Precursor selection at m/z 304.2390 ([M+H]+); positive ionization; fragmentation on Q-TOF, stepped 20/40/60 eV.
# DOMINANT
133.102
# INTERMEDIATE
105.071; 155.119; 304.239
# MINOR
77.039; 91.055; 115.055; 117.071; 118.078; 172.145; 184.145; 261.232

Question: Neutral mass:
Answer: 303.2311
Question: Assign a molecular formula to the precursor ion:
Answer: C18H30N3O+
Question: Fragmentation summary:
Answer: 155.119 C8H15N2O+; 133.102 C10H13+; 118.078 C9H10+; 117.071 C9H9+; 105.071 C8H9+; 91.055 C7H7+
Question: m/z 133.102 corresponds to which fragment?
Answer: C10H13+
Question: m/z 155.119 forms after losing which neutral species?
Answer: C10H15N
Question: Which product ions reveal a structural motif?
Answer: 91.055 = benzyl/tropylium
Question: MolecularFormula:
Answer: C18H29N3O
Question: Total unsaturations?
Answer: 6
Question: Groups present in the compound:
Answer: tertiary amine; urea; benzene ring; pyrrolidine
Question: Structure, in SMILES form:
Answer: Cc1cc(C)c(CNC(=O)N2CCC(CN(C)C)C2)c(C)c1
